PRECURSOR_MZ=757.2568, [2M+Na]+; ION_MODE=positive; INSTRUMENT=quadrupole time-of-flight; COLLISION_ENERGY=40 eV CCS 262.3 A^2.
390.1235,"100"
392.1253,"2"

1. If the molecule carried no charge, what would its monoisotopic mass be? 367.1332
2. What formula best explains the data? C20H18FN3O3
3. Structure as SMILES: COC(=O)c1ccc(NC(C)c2ccc(Oc3ccccc3)c(F)c2)nn1
